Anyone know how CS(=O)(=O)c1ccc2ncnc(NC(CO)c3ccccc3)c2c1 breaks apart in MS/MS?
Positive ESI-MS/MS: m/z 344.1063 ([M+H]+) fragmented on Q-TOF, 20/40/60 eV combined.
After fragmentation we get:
77.039	3	C6H5+
103.055	10	C8H7+
118.053	10
121.065	3	C8H9O+
145.064	56
224.049	100
344.108	35	C17H18N3O3S+
